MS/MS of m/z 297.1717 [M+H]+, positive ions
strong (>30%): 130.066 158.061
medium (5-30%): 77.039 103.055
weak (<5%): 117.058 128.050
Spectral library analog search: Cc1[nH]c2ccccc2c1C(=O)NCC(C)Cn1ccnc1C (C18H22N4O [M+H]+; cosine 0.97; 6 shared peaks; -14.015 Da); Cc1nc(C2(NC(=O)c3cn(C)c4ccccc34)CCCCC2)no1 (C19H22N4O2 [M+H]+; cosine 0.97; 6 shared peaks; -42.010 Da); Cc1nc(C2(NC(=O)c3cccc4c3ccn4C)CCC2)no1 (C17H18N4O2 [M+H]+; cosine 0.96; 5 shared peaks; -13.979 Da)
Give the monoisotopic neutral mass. 296.1637
Which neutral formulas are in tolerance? C14H21FN4O2 (-1.5 ppm), C17H20N4O (+2.4 ppm), C9H24N6O3S (+4.6 ppm), C14H26F2O2S (+7.7 ppm), C14H24N4OS (-9.0 ppm); 21 CHNOPSFCl formulas within 10 ppm
Empirical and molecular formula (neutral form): C17H20N4O
Report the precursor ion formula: C17H21N4O+
Major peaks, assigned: 158.061 C10H8NO+; 130.066 C9H8N+; 77.039 C6H5+
Please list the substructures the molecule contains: amide, benzene ring, indole, imidazole
Assigned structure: Cc1[nH]c2ccccc2c1C(=O)NCC(C)Cn1ccnc1
Instrument: Bruker timsTOF Pro 2
Energy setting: 60 eV
CCS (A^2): 175.6
